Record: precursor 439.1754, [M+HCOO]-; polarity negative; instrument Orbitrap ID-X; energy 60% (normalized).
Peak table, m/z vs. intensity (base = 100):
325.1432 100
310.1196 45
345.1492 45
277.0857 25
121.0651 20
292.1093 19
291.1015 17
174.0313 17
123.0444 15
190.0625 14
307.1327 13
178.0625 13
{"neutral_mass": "394.1792", "formula": "C21H27FO6", "precursor_ion": "C22H28FO8-", "fragments": "345.1492 C20H22FO4-, 325.1432 C20H21O4-, 310.1196 C19H18O4-, 307.1327 C20H19O3-, 292.1093 C19H16O3-, 190.0625 C11H10O3-, 123.0444 C7H7O2-, 121.0651 C8H9O-", "class": "Lipids and lipid-like molecules > Steroids and steroid derivatives > Hydroxysteroids", "smiles": "CC12C=CC(=O)C=C1CCC1C3CC(O)C(O)(C(=O)CO)C3(C)CC(O)C12F", "name": "triamcinolone"}
